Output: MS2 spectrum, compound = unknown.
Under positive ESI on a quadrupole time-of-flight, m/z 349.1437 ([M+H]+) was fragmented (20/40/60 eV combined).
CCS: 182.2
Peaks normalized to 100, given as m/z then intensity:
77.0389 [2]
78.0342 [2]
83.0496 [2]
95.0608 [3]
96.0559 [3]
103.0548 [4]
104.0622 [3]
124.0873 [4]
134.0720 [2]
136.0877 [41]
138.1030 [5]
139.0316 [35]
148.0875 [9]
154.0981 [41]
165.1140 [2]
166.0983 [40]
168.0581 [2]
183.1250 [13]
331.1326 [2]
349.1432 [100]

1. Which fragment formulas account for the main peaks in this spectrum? 183.1250 C8H15N4O+; 166.0983 C8H12N3O+; 154.0981 C7H12N3O+; 139.0316 C8H8Cl+; 136.0877 C7H10N3+
2. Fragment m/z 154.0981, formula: C7H12N3O+
3. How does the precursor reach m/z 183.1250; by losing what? C9H7ClO
4. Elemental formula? C17H21ClN4O2
5. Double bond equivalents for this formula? 9
6. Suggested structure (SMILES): Cc1ccc(CC(=O)NCC2CCOC2c2nnc(C)[nH]2)c(Cl)c1
